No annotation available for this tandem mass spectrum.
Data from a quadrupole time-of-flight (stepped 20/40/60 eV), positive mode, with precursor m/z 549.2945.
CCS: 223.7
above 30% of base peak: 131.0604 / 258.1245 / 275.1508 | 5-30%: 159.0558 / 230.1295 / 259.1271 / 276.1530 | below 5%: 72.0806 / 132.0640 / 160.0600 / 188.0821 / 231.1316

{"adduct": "[2M+H]+", "formula": "C14H18N4O2", "groups": "amide; pyridine", "smiles": "CC(C)(CNC(=O)Cc1c[nH]c2ncccc12)C(N)=O"}
